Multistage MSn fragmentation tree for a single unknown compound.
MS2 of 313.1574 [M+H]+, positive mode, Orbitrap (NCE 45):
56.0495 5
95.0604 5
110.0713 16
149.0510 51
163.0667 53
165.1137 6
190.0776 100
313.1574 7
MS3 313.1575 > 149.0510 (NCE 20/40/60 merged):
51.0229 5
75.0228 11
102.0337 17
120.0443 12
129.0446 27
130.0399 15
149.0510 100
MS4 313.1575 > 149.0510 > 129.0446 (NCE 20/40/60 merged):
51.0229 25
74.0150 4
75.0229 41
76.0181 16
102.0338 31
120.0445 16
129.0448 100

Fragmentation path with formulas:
C16H18FN6+ -(C8H12N4)-> C8H6FN2+ -(FH)-> C8H5N2+
State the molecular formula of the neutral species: C16H17FN6. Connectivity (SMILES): Cn1cc(N2CCN(c3ncnc4c(F)cccc34)CC2)cn1.
